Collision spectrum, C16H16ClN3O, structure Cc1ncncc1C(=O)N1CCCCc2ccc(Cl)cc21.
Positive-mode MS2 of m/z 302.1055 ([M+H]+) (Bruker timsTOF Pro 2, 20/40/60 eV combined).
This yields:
66.035 25 C4H4N+
93.045 84 C5H5N2+
94.029 146
96.045 73 C5H6NO+
121.040 463 C6H5N2O+
123.056 102 C6H7N2O+
140.027 62 C7H7ClN+
145.089 21 C10H11N+
164.027 22 C9H7ClN+
166.006 56 C8H5ClNO+
180.058 54 C10H11ClN+
182.073 85 C10H13ClN+
216.022 21
274.112 32 C15H17ClN3+
302.106 999 C16H17ClN3O+
